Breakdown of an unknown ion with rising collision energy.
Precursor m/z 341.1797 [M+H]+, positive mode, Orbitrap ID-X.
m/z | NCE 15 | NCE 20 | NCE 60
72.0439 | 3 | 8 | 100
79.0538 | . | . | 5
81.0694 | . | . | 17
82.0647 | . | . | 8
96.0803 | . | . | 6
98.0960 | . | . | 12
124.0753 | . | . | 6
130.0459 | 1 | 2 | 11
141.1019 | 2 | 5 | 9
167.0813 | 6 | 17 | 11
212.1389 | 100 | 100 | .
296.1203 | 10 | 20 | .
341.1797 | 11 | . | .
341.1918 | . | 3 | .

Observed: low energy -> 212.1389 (C10H18N3O2+) base peak; high energy -> 72.0439 (C3H6NO+) base peak.
Deduce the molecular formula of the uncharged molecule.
C16H22F2N4O2
Please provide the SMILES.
CN(C)C(=O)N1CCC(CNC(=O)Nc2c(F)cccc2F)CC1
